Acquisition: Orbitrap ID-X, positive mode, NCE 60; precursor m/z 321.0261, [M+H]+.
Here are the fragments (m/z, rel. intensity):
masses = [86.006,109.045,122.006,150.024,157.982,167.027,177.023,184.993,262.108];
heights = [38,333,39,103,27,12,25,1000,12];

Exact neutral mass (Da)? 320.0186. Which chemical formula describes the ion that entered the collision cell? C15H11ClFN2OS+. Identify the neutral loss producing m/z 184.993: C8H5FO. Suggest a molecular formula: C15H10ClFN2OS. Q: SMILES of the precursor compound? O=C(Cc1ccc(F)cc1)Nc1nc2c(Cl)cccc2s1.
